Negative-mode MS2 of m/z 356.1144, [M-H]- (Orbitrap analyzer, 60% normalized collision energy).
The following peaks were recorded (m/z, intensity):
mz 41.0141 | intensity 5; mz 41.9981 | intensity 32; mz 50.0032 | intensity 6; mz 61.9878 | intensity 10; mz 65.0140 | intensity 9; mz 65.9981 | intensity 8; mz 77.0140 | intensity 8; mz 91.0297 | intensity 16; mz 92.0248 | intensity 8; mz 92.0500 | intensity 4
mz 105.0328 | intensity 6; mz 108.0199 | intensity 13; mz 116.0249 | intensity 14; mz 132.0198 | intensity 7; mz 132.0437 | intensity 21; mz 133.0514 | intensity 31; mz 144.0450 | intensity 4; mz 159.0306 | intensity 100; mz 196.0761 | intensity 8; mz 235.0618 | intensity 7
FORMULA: C20H15N5O2
FRAGMENTS: 159.0306 C7H3N4O-; 133.0514 C6H5N4-; 132.0437 C6H4N4-; 116.0249 C6H2N3-; 41.9981 CNO-
DIAGNOSTIC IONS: 41.9981 = cyanate
SMILES: c1(NC(=O)c2cccc(C(=O)Nc3ccc4nncn4c3)c2)ccccc1
